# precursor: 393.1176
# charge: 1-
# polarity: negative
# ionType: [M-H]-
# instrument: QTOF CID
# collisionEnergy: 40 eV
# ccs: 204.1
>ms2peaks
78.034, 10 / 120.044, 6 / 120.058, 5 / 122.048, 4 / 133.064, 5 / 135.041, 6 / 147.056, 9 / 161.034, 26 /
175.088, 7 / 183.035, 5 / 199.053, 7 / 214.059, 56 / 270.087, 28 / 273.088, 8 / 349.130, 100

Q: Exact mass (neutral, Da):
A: 394.1253
Q: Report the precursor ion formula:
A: C18H16F3N4O3-
Q: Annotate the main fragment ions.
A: 349.130 C17H16F3N4O-, 270.087 C12H11F3N3O-, 214.059 C9H7F3N3-, 161.034 C6H4F3N2-, 78.034 C5H4N-
Q: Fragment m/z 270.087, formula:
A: C12H11F3N3O-
Q: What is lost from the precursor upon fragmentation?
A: CO2 (carbon dioxide) to 349.130
Q: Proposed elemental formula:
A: C18H17F3N4O3
Q: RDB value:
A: 11
Q: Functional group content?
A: carboxylic acid; amide; pyridine; piperidine; trifluoromethyl
Q: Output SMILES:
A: C1(NC(=O)c2ccc(C(=O)O)nc2)CCN(c2ccc(C(F)(F)F)cn2)CC1
